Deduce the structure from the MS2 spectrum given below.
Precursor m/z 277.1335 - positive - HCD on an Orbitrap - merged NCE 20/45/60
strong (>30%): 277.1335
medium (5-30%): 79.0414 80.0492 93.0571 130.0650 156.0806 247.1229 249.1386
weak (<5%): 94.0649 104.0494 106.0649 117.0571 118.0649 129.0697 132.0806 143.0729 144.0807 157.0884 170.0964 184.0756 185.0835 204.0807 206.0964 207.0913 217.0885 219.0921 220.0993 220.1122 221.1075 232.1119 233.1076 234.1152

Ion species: [M+H]+
Elemental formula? C18H16N2O
Functional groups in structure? ketone, pyridine
Report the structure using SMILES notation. O=C1C(=Cc2ccncc2)CCCC1=Cc1ccncc1
Common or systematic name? SC66
